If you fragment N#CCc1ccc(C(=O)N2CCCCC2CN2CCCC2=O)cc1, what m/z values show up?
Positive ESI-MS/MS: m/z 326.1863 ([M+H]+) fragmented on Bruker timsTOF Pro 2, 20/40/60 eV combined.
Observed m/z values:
# s, above 30% of base peak
165.1391
# m, 5-30%
89.0391 116.0499 144.0447 241.1337
# w, below 5%
326.1863
Ion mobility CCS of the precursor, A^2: 184.1
